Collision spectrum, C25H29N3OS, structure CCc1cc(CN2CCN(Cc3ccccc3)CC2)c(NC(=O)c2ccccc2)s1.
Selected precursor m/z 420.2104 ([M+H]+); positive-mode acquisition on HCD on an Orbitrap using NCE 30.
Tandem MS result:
strong (>30%): 244.0791 [C14H14NOS+] 177.1386 [C11H17N2+] 105.0334 [C7H5O+]
medium (5-30%): 166.0322 [C8H8NOS+]
weak (<5%): 170.0600 91.0543 [C7H7+]
